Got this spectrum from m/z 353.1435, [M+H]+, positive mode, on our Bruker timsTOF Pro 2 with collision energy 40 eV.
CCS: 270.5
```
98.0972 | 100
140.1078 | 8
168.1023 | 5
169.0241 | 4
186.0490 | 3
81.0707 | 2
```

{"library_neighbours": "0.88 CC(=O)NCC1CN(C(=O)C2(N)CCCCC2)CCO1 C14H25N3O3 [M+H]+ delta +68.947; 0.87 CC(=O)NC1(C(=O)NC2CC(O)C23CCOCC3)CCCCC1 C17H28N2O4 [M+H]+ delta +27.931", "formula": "C18H22ClFN2O2", "fragments": "169.0241 C9H7ClF+; 168.1023 C9H14NO2+; 140.1078 C8H14NO+; 98.0972 C6H12N+", "name": "(2R)-N-[(1R,2S)-2-(4-chloro-3-fluorophenyl)cyclopropyl]-3-cyclobutyl-2-acetamidopropanamide", "smiles": "CC(=O)NC(CC1CCC1)C(=O)NC1CC1c1ccc(Cl)c(F)c1"}
